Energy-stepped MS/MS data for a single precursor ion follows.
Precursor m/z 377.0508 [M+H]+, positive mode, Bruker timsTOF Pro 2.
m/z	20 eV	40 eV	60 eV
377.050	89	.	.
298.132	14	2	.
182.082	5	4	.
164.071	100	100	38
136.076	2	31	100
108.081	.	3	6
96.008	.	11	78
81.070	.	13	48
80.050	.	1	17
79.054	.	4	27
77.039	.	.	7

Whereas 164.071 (C9H10NO2+) is the most intense fragment under gentle conditions, 136.076 (C8H10NO+) prevails under harsh ones.
FRAGMENTS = 298.132 C17H18N2O3+; 164.071 C9H10NO2+; 136.076 C8H10NO+; 96.008 C4H2NO2+; 80.050 C5H6N+; 79.054 C6H7+
FORMULA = C17H17BrN2O3
SMILES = O=C(c1coc(C2CCCC2)n1)N1CCOc2ccc(Br)cc21
